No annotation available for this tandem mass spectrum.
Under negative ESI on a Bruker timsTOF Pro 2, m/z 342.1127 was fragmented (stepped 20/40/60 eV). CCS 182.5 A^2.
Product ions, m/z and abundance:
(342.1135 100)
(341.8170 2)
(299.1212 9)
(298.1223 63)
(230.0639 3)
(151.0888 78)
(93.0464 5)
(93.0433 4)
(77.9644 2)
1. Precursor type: [M-H]-
2. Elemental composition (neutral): C14H21N3O5S
3. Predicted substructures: carboxylic acid, sulfonamide, piperidine, pyrazole
4. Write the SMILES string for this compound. O=C(O)C1CCCN(S(=O)(=O)c2cnn(C3CCOCC3)c2)C1
5. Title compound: (3R)-1-{[1-(oxan-4-yl)-1H-pyrazol-4-yl]sulfonyl}piperidine-3-carboxylic acid
